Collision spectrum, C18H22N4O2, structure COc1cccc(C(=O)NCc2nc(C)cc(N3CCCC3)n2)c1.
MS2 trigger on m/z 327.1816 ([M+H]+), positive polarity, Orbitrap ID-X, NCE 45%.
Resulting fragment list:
Abundant (> 30 %): 70.065, 135.044, 176.118, 309.171
Less abundant (5–30 %): 107.060, 125.059, 327.181
Low abundance (≤ 5 %): 107.049
